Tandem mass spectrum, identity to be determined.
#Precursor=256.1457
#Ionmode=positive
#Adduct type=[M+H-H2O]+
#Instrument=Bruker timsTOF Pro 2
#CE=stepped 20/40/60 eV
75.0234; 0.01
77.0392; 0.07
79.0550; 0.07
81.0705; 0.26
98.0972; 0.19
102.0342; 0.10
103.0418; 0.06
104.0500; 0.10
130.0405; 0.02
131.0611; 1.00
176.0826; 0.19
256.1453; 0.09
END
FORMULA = C15H19N3O2
SMILES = N#Cc1ccc(NCC(=O)NCC2(O)CCCC2)cc1
NAME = 2-[(4-cyanophenyl)amino]-N-[(1-hydroxycyclopentyl)methyl]acetamide
